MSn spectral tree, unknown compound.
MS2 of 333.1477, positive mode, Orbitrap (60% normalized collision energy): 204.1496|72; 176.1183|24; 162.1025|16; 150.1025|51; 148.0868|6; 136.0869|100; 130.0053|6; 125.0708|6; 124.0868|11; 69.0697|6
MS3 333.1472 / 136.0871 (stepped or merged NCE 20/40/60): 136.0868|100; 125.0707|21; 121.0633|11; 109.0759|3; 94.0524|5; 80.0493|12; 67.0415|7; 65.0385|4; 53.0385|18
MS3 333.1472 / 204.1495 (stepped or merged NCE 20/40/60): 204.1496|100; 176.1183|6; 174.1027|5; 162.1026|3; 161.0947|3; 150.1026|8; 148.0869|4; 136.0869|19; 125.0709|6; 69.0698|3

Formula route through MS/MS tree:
C17H22ClN4O+, minus C10H12ClNO gives C7H10N3+
C17H22ClN4O+, minus C5H4ClNO gives C12H18N3+
Adduct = [M+H]+
Formula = C17H21ClN4O
Name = 2-(4-{[(3-chloropyridin-4-yl)oxy]methyl}piperidin-1-yl)-5-ethylpyrimidine
Smiles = CCc1cnc(N2CCC(COc3ccncc3Cl)CC2)nc1
